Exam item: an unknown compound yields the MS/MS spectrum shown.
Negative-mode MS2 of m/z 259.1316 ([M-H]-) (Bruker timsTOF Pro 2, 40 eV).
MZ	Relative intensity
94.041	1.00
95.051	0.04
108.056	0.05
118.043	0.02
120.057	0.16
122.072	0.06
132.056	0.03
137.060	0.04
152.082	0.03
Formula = C12H16N6O
Smiles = COC1CC(c2nc(C)n[nH]2)N(c2cnccn2)C1
Name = 2-[(2S,4R)-4-methoxy-2-(3-methyl-1H-1,2,4-triazol-5-yl)pyrrolidin-1-yl]pyrazine
